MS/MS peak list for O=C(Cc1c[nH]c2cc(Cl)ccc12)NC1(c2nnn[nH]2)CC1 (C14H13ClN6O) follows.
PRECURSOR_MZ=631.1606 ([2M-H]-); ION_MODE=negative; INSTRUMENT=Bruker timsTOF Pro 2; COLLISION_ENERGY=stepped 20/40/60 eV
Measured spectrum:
> 30 % at m/z 315.078 [C14H12ClN6O-].
5–30 % at m/z 124.062 [C4H6N5-] / 272.059.
≤ 5 % at m/z 162.011 [C9H5ClN-] / 190.007 [C10H5ClNO-].
Collision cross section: 228.4
